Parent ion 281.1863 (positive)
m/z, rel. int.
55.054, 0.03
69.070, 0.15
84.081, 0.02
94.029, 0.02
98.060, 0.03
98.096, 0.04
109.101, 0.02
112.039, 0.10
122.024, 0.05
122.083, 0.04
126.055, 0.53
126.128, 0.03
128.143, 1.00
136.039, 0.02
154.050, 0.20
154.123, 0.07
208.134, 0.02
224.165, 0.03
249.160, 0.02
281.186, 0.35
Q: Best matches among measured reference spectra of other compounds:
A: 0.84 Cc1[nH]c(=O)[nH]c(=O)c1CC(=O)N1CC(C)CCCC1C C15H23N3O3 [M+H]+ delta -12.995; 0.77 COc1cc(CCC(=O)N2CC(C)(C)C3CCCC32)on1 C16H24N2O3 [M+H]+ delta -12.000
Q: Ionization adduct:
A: [M+H]+
Q: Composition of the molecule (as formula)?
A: C15H24N2O3
Q: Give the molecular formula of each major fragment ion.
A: 154.123 C9H16NO+, 154.050 C7H8NO3+, 128.143 C8H18N+, 126.055 C6H8NO2+, 122.024 C6H4NO2+, 112.039 C5H6NO2+, 98.096 C6H12N+, 69.070 C5H9+
Q: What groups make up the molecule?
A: amide, methoxy
Q: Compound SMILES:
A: C1CCC(CC)CCN1C(=O)CCc1cc(OC)no1
Q: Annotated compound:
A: 1-(4-ethylazepan-1-yl)-3-(3-methoxy-1,2-oxazol-5-yl)propan-1-one
Q: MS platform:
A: Orbitrap ID-X
Q: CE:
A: NCE 30
